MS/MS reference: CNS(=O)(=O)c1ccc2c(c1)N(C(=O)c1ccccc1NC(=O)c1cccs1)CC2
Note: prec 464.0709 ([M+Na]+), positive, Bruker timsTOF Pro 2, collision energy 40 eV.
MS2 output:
S (above 30% of base peak): [125.0060 [C6H5OS+], 155.0163 [C7H7O2S+], 464.0728 [C21H19N3NaO4S2+]]
M (5-30%): [125.0023 [C9HO+], 230.0312, 235.0513 [C9H12N2NaO2S+], 303.0779, 367.0414]
CCS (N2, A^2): 199.8
